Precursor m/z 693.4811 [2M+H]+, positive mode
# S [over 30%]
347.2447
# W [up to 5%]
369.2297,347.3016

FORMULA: C19H30N4O2
RDBE: 7
INSTRUMENT: Bruker timsTOF Pro 2
COLLISION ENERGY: 20 eV
CCS: 272.5
